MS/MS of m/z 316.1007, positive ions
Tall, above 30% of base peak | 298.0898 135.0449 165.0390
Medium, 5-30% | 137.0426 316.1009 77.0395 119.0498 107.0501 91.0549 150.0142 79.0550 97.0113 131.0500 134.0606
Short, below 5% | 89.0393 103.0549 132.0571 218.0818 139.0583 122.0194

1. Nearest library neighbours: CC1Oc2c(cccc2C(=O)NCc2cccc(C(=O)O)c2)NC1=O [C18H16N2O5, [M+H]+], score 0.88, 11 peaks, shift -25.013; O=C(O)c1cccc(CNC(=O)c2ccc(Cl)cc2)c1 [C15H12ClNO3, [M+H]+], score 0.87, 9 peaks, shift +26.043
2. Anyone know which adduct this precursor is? [M+H]+
3. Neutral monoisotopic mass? 315.0929
4. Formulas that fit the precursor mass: C17H17NO3S (+1.6 ppm), C14H16ClF2N3O (-5.0 ppm), C12H15F2N5OS (-9.9 ppm); 50 CHNOPSFCl formulas within 10 ppm
5. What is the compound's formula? C17H17NO3S
6. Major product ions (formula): 298.0898 C17H16NO2S+; 165.0390 C9H9OS+; 137.0426 C8H9S+; 135.0449 C8H7O2+; 119.0498 C8H7O+; 107.0501 C7H7O+; 91.0549 C7H7+; 77.0395 C6H5+
7. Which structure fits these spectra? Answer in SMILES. O=C(O)c1cccc(CNC(=O)C2CC2c2sccc2C)c1
8. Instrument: Bruker timsTOF Pro 2
9. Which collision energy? stepped 20/40/60 eV
10. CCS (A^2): 172.4
